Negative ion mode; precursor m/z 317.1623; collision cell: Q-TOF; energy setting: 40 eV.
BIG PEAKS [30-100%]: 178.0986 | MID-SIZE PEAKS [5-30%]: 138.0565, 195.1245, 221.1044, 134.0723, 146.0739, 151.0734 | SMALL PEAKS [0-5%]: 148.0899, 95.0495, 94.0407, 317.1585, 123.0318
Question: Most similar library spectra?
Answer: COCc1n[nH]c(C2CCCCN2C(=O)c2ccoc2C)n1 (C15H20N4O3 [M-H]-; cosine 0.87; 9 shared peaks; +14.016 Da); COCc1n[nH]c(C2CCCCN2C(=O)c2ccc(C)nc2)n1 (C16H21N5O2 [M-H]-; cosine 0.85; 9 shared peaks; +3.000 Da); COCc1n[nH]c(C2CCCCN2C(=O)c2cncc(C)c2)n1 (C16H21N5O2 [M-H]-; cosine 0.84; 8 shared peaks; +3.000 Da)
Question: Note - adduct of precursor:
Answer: [M-H]-
Question: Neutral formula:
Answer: C16H22N4O3
Question: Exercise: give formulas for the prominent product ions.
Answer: 195.1245 C9H15N4O-; 178.0986 C9H12N3O-; 138.0565 C7H8NO2-
Question: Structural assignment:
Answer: COCc1n[nH]c(C2CCCCN2C(=O)c2c(C)coc2C)n1
Question: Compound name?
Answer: 1-(2,4-dimethylfuran-3-carbonyl)-2-[3-(methoxymethyl)-1H-1,2,4-triazol-5-yl]piperidine
